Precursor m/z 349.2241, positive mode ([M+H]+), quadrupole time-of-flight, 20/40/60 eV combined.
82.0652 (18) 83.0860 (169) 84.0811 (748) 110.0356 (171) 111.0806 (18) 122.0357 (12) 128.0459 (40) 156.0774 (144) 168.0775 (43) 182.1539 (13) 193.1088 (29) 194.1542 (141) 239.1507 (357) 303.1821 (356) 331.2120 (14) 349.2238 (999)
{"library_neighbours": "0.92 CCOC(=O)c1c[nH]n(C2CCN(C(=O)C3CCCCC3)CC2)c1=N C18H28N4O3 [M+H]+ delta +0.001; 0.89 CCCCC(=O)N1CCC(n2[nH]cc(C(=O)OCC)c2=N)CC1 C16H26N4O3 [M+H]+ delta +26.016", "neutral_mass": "348.2161", "formula": "C18H28N4O3", "precursor_ion": "C18H29N4O3+", "fragments": "303.1821 C16H23N4O2+, 239.1507 C11H19N4O2+, 194.1542 C12H20NO+, 168.0775 C7H10N3O2+, 156.0774 C6H10N3O2+, 110.0356 C4H4N3O+, 84.0811 C5H10N+, 83.0860 C6H11+", "neutral_losses": "C2H6O (ethanol) to 303.1821", "smiles": "CCOC(=O)c1c[nH]n(C2CCN(C(=O)CC3CCCC3)CC2)c1=N"}
